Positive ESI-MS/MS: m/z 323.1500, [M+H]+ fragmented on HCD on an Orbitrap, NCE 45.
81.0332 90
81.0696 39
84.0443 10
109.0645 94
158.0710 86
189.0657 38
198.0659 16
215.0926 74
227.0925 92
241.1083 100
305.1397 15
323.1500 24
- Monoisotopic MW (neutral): 322.1430
- Give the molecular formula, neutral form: C18H18N4O2
- Identify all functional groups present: benzene ring; furan; imidazole
- What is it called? 4-(1H-benzimidazol-2-yl)-1-[1-(furan-2-yl)propan-2-yl]-5-imino-2,5-dihydro-1H-pyrrol-3-ol
- Report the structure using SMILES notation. CC(Cc1ccco1)N1CC(O)=C(c2nc3ccccc3[nH]2)C1=N
